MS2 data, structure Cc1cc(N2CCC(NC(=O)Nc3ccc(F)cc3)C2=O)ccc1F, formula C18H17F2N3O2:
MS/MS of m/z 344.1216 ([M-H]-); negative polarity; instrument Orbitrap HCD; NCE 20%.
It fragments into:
>30%	344.1210 [C18H16F2N3O2-]	233.0724
5-30%	110.0406 [C6H5FN-]	177.0826 [C10H10FN2-]
<5%	163.0672 [C9H8FN2-]
